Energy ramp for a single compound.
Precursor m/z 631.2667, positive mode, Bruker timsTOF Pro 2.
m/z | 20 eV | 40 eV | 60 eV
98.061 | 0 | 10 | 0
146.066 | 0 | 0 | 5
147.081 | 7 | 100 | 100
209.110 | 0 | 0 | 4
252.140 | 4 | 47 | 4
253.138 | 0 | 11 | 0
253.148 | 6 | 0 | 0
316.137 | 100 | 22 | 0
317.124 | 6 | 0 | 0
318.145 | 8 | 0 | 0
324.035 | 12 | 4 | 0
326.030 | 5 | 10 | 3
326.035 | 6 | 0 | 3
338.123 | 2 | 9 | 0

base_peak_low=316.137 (C18H22NO2S+); base_peak_high=147.081 (C10H11O+)
Adduct	[2M+H]+
Formula	C18H21NO2S
Smiles	CS(=O)Cc1cccc(NCCc2ccc3c(c2)CCO3)c1
